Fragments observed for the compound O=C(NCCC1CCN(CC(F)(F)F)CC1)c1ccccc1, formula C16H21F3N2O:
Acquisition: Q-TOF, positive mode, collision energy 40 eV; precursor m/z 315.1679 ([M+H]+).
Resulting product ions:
+++ > 30 %: 105.034
++ 5–30 %: 77.039, 112.037, 194.116
Collision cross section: 165.8
